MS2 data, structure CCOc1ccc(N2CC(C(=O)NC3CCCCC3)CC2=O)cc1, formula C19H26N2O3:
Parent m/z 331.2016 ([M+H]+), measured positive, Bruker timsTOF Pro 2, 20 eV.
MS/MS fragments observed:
100.040 (2, C4H6NO2+), 150.092 (91, C9H12NO+), 182.118 (30, C10H16NO2+), 249.124 (9, C13H17N2O3+), 331.202 (100, C19H27N2O3+)
CCS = 191.4
